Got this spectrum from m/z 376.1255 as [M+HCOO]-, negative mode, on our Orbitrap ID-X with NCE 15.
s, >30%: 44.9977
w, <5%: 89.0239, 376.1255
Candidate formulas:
C15H25NO3S2 (-0.9 ppm), C11H22FNO9 (-1.7 ppm), C9H26N5O2PS2 (+2.2 ppm); 23 CHNOPSFCl formulas within 5 ppm
Elemental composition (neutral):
C15H25NO3S2
Translate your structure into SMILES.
CC(C)(C)c1ccc(CNCC2(O)CCS(=O)(=O)CC2)s1
